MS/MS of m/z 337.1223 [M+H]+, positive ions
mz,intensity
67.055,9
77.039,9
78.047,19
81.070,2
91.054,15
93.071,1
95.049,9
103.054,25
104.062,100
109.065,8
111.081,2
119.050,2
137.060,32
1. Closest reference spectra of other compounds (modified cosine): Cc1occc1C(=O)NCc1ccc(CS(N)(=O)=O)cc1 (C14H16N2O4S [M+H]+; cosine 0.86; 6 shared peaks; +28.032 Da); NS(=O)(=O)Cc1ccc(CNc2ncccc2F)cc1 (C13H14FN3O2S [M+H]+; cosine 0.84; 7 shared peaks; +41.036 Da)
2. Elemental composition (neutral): C16H20N2O4S
3. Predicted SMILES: Cc1oc(C)c(C(=O)NCc2ccc(CS(N)(=O)=O)cc2)c1C
4. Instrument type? Bruker timsTOF Pro 2
5. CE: 60 eV
6. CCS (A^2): 181.9
